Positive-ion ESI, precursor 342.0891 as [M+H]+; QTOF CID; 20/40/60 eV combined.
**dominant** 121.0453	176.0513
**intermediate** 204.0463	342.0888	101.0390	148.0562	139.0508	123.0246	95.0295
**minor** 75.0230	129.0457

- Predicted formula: C17H12FN3O4
- Structure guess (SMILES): O=C(Cc1coc(-c2ccc(F)cc2)n1)Nc1ccc([N+](=O)[O-])cc1
